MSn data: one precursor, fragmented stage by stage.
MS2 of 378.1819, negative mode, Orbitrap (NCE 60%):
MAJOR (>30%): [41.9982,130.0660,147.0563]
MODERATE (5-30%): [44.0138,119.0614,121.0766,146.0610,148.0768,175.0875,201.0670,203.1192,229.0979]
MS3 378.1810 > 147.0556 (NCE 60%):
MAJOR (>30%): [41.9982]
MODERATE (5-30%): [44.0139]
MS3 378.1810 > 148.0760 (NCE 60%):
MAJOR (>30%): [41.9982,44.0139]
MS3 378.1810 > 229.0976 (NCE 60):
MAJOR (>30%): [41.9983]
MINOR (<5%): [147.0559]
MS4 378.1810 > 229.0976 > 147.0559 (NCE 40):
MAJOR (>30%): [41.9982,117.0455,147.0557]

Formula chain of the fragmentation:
C22H24N3O3- -(C14H17NO2)-> C8H7N2O-
C22H24N3O3- -(C13H14N2O2)-> C9H10NO-
C22H24N3O3- -(C9H11NO)-> C13H13N2O2- -(C5H6O)-> C8H7N2O-
Adduct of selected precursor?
[M-H]-
Molecular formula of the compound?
C22H25N3O3
Identify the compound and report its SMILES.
O=C(NCc1cccc(NC(=O)C2CCC2)c1)NC1c2ccccc2CC1O
